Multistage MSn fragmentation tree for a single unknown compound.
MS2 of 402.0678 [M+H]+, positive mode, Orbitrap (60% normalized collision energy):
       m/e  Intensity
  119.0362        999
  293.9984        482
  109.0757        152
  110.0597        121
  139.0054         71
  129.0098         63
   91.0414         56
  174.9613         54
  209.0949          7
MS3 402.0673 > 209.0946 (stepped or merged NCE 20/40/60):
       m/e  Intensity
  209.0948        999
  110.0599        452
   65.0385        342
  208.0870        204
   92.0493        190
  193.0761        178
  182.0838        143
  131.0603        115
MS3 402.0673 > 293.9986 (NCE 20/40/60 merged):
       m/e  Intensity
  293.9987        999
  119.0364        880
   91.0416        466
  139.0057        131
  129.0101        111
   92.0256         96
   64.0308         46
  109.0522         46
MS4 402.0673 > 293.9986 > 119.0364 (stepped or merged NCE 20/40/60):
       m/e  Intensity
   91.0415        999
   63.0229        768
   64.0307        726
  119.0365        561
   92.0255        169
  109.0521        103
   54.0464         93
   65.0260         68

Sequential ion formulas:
C19H17ClN3O3S+ -(C6H8N2)-> C13H9ClNO3S+ -(C6H4ClO2S)-> C7H5NO+
1. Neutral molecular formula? C19H16ClN3O3S
2. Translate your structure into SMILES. O=C(NCc1ccccn1)c1ccc(NS(=O)(=O)c2cccc(Cl)c2)cc1
